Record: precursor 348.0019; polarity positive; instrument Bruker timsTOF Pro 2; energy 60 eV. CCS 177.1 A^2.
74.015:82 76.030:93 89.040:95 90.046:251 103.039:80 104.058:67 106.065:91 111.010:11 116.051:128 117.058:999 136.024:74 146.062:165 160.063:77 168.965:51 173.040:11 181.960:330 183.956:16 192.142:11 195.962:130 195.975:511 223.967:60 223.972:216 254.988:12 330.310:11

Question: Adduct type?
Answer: [M+H]+
Question: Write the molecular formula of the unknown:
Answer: C11H14BrN3O3S
Question: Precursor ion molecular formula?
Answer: C11H15BrN3O3S+
Question: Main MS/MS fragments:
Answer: 195.975 C8H7BrN+, 181.960 C7H5BrN+, 117.058 C8H7N+
Question: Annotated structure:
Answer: NCCNS(=O)(=O)c1cc2c(cc1Br)CCC(=O)N2
